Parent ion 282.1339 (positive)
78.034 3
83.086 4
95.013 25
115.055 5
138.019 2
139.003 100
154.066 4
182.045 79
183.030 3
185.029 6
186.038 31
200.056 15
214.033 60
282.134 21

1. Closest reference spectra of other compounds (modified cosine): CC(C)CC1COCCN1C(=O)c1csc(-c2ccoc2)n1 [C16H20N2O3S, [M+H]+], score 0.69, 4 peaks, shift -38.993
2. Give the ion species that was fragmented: [M+H]+
3. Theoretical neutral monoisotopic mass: 281.1263
4. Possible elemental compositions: C14H19NO5 (+1.1 ppm), C11H20FNO6 (-3.0 ppm), C9H20ClN5O3 (+4.1 ppm); 16 CHNOPSFCl formulas within 10 ppm
5. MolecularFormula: C14H19NO5
6. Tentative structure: CC(C)CC1COCCN1C(=O)c1ccc(C(=O)O)o1
7. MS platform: Bruker timsTOF Pro 2
8. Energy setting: stepped 20/40/60 eV
9. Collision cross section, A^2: 164.8
